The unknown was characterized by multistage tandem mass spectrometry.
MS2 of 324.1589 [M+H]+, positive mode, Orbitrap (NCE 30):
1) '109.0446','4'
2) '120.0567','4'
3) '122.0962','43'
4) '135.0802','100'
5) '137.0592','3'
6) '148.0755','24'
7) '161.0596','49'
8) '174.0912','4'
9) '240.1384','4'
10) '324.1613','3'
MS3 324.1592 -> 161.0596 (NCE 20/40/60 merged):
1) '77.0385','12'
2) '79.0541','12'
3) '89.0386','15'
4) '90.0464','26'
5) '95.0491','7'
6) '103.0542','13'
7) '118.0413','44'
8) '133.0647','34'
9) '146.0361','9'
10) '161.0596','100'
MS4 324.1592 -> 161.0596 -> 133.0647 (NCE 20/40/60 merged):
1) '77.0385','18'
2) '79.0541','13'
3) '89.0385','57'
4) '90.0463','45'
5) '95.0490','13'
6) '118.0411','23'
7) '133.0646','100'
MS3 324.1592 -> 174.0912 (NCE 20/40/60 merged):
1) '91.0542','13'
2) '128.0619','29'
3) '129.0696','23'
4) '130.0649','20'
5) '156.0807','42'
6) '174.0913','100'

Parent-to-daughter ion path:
C20H22NO3+ -(C10H13NO)-> C10H9O2+ -(CO)-> C9H9O+
C20H22NO3+ -(C9H10O2)-> C11H12NO+
Question: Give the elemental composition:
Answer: C20H21NO3
Question: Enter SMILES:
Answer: COc1ccc(C2CC(=O)N(c3ccc(C)cc3C)C(=O)C2)cc1
Question: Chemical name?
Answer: 1-(2,4-dimethylphenyl)-4-(4-methoxyphenyl)piperidine-2,6-dione
